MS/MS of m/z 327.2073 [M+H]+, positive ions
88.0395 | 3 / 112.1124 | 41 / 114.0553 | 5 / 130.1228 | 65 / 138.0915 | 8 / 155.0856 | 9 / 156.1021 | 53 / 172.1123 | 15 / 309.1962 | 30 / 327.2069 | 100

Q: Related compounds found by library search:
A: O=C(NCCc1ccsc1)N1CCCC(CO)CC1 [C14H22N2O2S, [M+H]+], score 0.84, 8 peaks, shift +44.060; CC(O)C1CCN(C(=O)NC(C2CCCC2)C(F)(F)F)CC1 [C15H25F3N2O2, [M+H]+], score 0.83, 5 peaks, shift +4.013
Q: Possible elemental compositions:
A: C20H26N2O2 (+1.8 ppm), C15H26F4N2O (+5.8 ppm), C12H31ClN6S (-5.9 ppm), C18H25F3N2 (+9.3 ppm); 26 CHNOPSFCl formulas within 10 ppm
Q: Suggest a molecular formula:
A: C20H26N2O2
Q: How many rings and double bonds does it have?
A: 9
Q: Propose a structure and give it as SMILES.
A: c1cccc2ccc(CCNC(=O)N3CCCC(C(C)O)C3)cc12
Q: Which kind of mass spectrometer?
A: Bruker timsTOF Pro 2
Q: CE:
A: 20 eV
Q: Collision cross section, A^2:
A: 168.9
